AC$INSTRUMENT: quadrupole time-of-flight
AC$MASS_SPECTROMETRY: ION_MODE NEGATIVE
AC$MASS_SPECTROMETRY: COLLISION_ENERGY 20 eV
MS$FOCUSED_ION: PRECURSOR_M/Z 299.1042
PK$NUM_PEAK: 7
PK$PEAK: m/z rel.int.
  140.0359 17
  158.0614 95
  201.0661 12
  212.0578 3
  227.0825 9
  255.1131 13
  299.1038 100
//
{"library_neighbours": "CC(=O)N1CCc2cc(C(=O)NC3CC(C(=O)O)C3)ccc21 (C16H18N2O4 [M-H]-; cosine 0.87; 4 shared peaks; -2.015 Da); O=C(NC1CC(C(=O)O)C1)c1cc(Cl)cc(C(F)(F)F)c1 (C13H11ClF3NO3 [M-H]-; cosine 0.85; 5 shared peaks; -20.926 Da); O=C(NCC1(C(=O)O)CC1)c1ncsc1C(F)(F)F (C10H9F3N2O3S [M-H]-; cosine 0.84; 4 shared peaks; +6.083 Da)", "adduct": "[M-H]-", "neutral_mass": "300.1110", "formula": "C16H16N2O4", "fragments": "255.1131 C15H15N2O2-, 158.0614 C10H8NO-, 140.0359 C6H6NO3-", "smiles": "Cc1c(C(=O)NC2CC(C(=O)O)C2)[nH]c(=O)c2ccccc12"}
